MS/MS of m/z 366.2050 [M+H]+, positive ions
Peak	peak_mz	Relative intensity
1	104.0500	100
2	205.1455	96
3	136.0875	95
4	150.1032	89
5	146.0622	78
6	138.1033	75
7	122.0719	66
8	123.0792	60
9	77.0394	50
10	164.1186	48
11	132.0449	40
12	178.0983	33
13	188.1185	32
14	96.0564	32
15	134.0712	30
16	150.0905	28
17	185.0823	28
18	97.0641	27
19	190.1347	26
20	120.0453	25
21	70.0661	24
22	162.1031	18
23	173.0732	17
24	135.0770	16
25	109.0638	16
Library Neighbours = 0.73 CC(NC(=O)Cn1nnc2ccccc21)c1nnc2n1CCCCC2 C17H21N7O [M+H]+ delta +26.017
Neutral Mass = 365.1964
Formula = C19H23N7O
Fragments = 205.1455 C11H17N4+, 150.1032 C8H12N3+, 136.0875 C7H10N3+
Smiles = O=C(Cn1nnc2ccccc21)N1CCCC1c1nnc2n1CCCCC2
Instrument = Bruker timsTOF Pro 2
Collision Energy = 60 eV
